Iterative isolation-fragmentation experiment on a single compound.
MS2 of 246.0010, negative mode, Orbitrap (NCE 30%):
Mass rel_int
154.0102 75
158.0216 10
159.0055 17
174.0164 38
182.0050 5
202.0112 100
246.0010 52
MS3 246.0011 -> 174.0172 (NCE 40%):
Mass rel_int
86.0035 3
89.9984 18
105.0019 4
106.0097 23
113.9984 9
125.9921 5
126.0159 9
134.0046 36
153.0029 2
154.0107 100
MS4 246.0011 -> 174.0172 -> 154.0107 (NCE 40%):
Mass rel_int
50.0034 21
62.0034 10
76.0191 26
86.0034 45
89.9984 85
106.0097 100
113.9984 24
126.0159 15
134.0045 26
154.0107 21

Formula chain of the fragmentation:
C9H3F3NO4- -(C2O3)-> C7H3F3NO- -(FH)-> C7H2F2NO-
1. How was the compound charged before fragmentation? [M-H]-
2. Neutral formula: C9H4F3NO4
3. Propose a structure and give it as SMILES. O=C(O)c1cc2c(C(F)(F)F)cc(=O)[nH]c2o1
